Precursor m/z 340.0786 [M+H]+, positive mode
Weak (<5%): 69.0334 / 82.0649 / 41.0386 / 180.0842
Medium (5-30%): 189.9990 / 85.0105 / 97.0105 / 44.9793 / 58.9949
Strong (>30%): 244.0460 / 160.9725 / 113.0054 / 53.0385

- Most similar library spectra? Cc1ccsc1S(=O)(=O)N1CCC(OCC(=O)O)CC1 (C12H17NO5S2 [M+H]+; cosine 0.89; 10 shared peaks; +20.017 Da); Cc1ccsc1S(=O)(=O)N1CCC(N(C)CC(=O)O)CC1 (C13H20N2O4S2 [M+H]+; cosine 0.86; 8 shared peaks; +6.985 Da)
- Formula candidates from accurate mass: C14H17N3O3S2 (+0.6 ppm), C10H13F3N5O3P (+1.5 ppm), C12H19FNO5PS (+2.3 ppm), C12H18ClNO8 (-2.3 ppm), C11H15F2N3O5S (+3.8 ppm); 48 CHNOPSFCl formulas within 5 ppm
- What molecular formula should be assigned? C14H17N3O3S2
- Can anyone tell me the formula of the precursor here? C14H18N3O3S2+
- Predicted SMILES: Cc1ccc(S(=O)(=O)N2CCCC(Oc3ncccn3)C2)s1
- Instrument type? Orbitrap ID-X, MSn scans merged into one pseudo-MS2
- CE: NCE 15/20/30/40/60 merged
